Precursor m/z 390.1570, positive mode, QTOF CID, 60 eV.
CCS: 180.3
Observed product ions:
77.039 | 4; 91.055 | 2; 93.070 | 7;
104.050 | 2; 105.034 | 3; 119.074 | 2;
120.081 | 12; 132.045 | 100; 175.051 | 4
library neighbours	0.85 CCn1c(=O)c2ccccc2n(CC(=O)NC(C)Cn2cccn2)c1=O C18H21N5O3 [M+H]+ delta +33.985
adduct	[M+H]+
formula	C21H19N5O3
fragments	175.051 C9H7N2O2+; 132.045 C8H6NO+; 120.081 C8H10N+; 93.070 C7H9+; 77.039 C6H5+
groups	amide; benzene ring; imidazole; pyrimidine
smiles	O=C(Cn1c(=O)[nH]c(=O)c2ccccc21)NCc1ccc(Cn2ccnc2)cc1
